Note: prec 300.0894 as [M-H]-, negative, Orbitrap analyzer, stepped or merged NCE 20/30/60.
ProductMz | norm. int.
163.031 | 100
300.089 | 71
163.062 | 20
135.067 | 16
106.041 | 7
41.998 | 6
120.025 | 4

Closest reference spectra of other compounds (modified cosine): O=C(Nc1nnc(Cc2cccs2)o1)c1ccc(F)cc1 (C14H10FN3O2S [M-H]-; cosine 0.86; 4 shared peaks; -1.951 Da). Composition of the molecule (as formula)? C14H12FN5O2. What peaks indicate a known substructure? 41.998 = cyanate. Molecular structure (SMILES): c1cc(C(=O)Nc2nnc(-c3cc(C)nn3C)o2)ccc1F.
